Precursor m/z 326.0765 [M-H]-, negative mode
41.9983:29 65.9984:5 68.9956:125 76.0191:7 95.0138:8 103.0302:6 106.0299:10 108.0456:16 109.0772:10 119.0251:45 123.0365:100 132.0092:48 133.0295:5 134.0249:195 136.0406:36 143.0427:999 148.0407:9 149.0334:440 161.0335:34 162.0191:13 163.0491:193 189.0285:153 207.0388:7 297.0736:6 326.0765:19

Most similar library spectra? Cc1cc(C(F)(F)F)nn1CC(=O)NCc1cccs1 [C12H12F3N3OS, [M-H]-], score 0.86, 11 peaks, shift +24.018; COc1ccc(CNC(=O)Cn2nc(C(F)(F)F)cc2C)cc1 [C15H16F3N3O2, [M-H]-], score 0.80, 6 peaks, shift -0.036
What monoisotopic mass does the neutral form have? 327.0831
Neutral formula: C14H12F3N3O3
Formula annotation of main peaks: 149.0334 C5H4F3N2-; 143.0427 C6H5F2N2-; 134.0249 C7H4NO2-
Are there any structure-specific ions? 41.9983 = cyanate
Identify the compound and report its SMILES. Cc1cc(C(F)(F)F)nn1CC(=O)Nc1ccc2c(c1)OCO2
Library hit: N-(1,3-benzodioxol-5-yl)-2-[5-methyl-3-(trifluoromethyl)-1H-pyrazol-1-yl]acetamide
MS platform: Orbitrap ID-X
CE: NCE 45
